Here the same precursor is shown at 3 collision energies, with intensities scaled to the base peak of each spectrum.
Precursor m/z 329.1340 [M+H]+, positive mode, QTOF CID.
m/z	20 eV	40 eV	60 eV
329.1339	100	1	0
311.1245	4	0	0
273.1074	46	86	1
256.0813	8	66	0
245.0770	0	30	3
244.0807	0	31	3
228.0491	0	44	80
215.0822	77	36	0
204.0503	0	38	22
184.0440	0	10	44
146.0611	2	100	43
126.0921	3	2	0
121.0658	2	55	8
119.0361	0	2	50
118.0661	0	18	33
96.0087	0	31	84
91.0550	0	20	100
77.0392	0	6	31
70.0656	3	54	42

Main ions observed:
273.1074 C10H12F3N6+; 256.0813 C10H9F3N5+; 245.0770 C8H8F3N6+; 244.0807 C9H9F3N5+; 228.0491 C8H5F3N5+; 204.0503 C6H5F3N5+; 70.0656 C4H8N+
What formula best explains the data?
C13H15F3N6O
Structure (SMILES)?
CCC(=O)N1CCC(Nc2nc(C(F)(F)F)nc3[nH]cnc23)C1
